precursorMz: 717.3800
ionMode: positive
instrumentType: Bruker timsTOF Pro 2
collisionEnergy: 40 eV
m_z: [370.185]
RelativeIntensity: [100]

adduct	[2M+Na]+
formula	C17H25N5O3
fragments	370.185 C17H25N5NaO3+
